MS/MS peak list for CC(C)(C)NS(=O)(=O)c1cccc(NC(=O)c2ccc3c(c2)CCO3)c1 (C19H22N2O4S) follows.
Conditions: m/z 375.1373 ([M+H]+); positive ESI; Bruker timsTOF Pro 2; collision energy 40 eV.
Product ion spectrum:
INTENSE [over 30%]	147.0447; 196.0762; 238.0872
MODERATE [5 to 30%]	178.0651; 192.0818; 210.0921
CCS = 213.6
